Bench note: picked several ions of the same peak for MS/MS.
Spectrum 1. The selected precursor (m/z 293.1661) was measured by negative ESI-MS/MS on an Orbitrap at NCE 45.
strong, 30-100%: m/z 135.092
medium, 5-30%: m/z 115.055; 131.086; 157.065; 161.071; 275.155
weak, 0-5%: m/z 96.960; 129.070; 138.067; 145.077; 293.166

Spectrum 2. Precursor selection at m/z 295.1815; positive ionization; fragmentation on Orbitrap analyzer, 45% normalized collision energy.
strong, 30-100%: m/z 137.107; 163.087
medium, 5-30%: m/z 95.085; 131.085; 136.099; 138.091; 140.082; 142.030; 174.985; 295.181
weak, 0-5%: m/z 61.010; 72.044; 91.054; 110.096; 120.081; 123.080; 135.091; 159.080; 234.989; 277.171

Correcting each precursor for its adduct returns 294.1734 from 293.1661 as [M-H]-, 294.1742 from 295.1815 as [M+H]+.
- Top-ranked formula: C19H22N2O
- Fragmentation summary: from the [M+H]+ precursor, 163.087 C9H11N2O+; 137.107 C8H13N2+; 136.099 C8H12N2+; 131.085 C10H11+; 72.044 C3H6NO+
- Compound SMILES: Cc1cc(C)c(NC(=O)C2CC2c2ccccc2C)c(C)n1
